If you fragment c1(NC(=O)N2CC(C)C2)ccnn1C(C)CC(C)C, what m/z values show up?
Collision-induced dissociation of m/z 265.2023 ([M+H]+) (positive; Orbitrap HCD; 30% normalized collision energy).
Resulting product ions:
strong (>30%): 72.0805 [C4H10N+] 110.0346 [C4H4N3O+] 181.1085 [C8H13N4O+]
medium (5-30%): 166.0977
